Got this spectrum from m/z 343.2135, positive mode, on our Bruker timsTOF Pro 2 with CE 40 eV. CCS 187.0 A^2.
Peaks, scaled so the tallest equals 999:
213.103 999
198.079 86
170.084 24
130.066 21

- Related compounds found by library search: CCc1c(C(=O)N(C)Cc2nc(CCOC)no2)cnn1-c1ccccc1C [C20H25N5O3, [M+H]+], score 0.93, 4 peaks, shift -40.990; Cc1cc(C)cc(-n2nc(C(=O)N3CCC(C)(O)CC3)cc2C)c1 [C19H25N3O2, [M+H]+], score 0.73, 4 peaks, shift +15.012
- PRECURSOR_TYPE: [M+H]+
- Possible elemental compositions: C11H28ClFN8O (+1.1 ppm), C19H26N4O2 (+1.9 ppm), C9H24F2N10O2 (+3.1 ppm), C13H28F2N4O4 (-4.8 ppm), C15H32ClFN2O3 (-6.8 ppm); 35 CHNOPSFCl formulas within 10 ppm
- What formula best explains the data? C19H26N4O2
- What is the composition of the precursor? C19H27N4O2+
- Inferred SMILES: CCc1c(C(=O)N2CC(O)C(N(C)C)C2)cnn1-c1ccccc1C
